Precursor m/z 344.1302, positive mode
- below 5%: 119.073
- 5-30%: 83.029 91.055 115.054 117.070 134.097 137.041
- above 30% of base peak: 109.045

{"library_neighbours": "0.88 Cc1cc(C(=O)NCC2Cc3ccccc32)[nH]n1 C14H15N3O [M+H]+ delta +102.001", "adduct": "[M+H]+", "candidate_formulas": "C11H20ClF2N5O3 (+1.9 ppm), C19H18FNO4 (+2.7 ppm), C9H20Cl2FN9 (+7.7 ppm); 66 CHNOPSFCl formulas within 10 ppm", "formula": "C19H18FNO4", "smiles": "CC(CNC(=O)C1Cc2cc(F)ccc2O1)(C(=O)O)c1ccccc1", "instrument": "Bruker timsTOF Pro 2", "collision_energy": "60 eV", "ccs": "178.4"}
